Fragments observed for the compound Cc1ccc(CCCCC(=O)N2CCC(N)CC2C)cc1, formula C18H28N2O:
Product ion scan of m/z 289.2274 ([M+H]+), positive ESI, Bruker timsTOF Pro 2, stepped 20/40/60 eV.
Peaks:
69.070 2 C5H9+
77.039 2 C6H5+
91.054 13 C7H7+
98.097 100 C6H12N+
103.055 3 C8H7+
105.070 22 C8H9+
115.054 4 C9H7+
115.124 40 C6H15N2+
116.062 9 C9H8+
129.070 5 C10H9+
131.086 40 C10H11+
175.112 8 C12H15O+
272.202 3 C18H26NO+
289.227 39 C18H29N2O+
